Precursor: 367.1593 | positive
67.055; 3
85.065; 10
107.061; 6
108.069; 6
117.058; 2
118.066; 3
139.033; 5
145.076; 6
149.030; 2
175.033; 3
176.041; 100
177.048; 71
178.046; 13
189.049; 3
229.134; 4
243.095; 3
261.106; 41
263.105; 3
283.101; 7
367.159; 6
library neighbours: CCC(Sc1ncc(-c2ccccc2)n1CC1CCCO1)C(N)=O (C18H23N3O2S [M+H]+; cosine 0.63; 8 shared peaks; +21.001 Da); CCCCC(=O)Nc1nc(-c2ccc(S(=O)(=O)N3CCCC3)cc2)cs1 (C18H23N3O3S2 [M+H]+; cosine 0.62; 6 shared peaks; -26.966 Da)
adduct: [M+H]+
candidate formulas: C20H22N4OS (+1.6 ppm), C21H23N2O2P (+6.3 ppm), C11H25F3N4O4S (-7.7 ppm); 81 CHNOPSFCl formulas within 10 ppm
formula: C20H22N4OS
fragments: 283.101 C15H15N4S+, 261.106 C14H17N2OS+, 177.048 C9H9N2S+, 176.041 C9H8N2S+, 85.065 C5H9O+
smiles: CC(Sc1ncc(-c2ccccc2)n1CC1CCCO1)c1ncccn1
instrument: Bruker timsTOF Pro 2
collision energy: 40 eV
ccs: 186.8
